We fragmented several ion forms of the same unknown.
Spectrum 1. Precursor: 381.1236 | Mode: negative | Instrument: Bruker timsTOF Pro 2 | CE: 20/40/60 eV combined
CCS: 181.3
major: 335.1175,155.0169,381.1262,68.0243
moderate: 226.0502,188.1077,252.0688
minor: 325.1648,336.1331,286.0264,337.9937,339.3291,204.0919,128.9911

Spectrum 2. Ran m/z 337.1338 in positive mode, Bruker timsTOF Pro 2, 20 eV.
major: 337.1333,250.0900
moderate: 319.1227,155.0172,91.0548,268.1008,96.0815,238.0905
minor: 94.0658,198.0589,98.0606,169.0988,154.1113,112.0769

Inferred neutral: 336.1254 from 381.1236 as [M+HCOO]-; 336.1265 from 337.1338 as [M+H]+
Formula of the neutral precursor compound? C15H20N4O3S
What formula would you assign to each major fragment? from the [M+HCOO]- precursor, 335.1175 C15H19N4O3S-; 252.0688 C12H14NO3S-; 155.0169 C7H7O2S-; 68.0243 C2H2N3-
2D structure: Cc1cccc(S(=O)(=O)N2CCCC(O)(Cn3ccnn3)C2)c1
